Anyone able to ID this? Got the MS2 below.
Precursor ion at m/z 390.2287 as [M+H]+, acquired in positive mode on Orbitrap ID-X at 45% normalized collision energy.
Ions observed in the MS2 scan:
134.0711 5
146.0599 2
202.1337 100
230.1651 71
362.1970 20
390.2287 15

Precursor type [M+H]+; M(neutral) = 390.2287 - 1.0073 = 389.2214 Da.
Elemental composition C23H27N5O (-0.4 ppm, RDBE 13), picked from 22 formulas within 5 ppm.
So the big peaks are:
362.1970 C21H24N5O+, loss of ethylene (C2H4)
230.1651 C14H20N3+, loss of C9H8N2O
202.1337 C12H16N3+, loss of C11H12N2O
134.0711 C7H8N3+, loss of C16H20N2O
These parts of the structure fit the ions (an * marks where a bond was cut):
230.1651 *CC1CCN(c2cc(C3CCC3)ncn2)CC1
202.1337 *CCN(CC*)c1cc(C2CCC2)ncn1
Output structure Cc1nc2ccccc2c(=O)n1CC1CCN(c2cc(C3CCC3)ncn2)CC1, formula C23H27N5O.
